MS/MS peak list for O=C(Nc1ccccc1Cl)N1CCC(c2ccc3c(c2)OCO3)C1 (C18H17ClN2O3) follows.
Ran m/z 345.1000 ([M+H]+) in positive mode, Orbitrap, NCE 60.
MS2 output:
+++, over 30%: 117.0695 [C9H9+]. ++, 5 to 30%: 115.0539 [C9H7+],126.0102 [C6H5ClN+],135.0438 [C8H7O2+],145.0645 [C10H9O+],149.0231. +, up to 5%: 70.0648 [C4H8N+],91.0539 [C7H7+],155.0600 [C10H7N2+],175.0751 [C11H11O2+].
